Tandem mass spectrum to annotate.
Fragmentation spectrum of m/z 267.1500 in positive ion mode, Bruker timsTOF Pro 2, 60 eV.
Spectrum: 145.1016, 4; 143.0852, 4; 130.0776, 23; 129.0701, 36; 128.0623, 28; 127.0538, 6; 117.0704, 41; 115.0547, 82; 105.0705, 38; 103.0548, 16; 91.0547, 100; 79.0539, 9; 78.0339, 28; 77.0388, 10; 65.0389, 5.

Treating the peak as [M+H]+ leaves a neutral of 267.1500 - 1.0073 = 266.1427 Da.
14 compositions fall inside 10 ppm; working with C17H18N2O (+3.0 ppm; RDBE 10).
Fragment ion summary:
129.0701 C10H9+, loss of C7H10N2O
117.0704 C9H9+, loss of C8H10N2O
115.0547 C9H7+, loss of C8H12N2O
105.0705 C8H9+, loss of C9H10N2O
91.0547 C7H7+, loss of C10H12N2O; benzyl/tropylium
These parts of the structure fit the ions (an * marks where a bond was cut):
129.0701 *C1CCCc2ccccc21
117.0704 *CCCc1ccccc1*
115.0547 *CCCc1ccccc1*
105.0705 *CCc1ccccc1*
So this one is N-[(1,2,3,4-tetrahydronaphthalen-1-yl)methyl]pyridine-2-carboxamide, C17H18N2O, with SMILES c1ccnc(C(=O)NCC2CCCc3ccccc32)c1.
